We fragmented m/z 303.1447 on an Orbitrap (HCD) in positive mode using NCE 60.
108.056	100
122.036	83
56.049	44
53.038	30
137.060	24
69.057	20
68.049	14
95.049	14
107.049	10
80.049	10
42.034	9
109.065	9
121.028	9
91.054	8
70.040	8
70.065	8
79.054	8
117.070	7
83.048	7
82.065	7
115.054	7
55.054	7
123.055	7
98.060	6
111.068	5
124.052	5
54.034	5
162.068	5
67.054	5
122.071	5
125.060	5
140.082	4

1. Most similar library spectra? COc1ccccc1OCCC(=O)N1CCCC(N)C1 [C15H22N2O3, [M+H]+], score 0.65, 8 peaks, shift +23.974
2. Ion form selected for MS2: [M+H]+
3. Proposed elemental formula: C15H18N4O3
4. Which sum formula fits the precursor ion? C15H19N4O3+
5. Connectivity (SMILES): n1nccn1CC1CN(C(=O)COc2ccccc2OC)C1
